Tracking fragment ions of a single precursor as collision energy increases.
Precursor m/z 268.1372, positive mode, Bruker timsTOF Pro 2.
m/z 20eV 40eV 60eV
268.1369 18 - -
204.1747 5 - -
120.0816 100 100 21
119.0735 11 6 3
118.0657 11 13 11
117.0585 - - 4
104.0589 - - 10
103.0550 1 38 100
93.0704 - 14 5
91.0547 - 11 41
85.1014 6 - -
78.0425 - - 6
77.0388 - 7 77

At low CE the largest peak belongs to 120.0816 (C8H10N+); by high CE, 103.0550 (C8H7+) is largest.
Question: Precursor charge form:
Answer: [M+H-NH3]+
Question: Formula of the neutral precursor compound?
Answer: C14H24N2O2S
Question: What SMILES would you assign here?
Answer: CC(C)(C)CCS(=O)(=O)NCC(N)c1ccccc1
